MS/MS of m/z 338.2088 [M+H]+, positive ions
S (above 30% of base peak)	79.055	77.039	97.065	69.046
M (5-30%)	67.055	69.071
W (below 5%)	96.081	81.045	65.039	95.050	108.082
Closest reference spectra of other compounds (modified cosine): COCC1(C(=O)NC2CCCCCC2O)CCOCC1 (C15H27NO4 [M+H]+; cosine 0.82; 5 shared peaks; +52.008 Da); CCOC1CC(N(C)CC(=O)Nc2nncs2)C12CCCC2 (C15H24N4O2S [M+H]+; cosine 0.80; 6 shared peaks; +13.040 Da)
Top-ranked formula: C17H27N3O4
Please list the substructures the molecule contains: amide; alcohol; methoxy; pyrazole
Best-matching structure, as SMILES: COCC1(C(=O)NC2CC(Cn3cccn3)CC2O)CCOCC1
Name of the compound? rac-N-[(1R,2R)-2-hydroxy-4-[(1H-pyrazol-1-yl)methyl]cyclopentyl]-4-(methoxymethyl)oxane-4-carboxamide
Instrument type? Bruker timsTOF Pro 2
CE: 60 eV
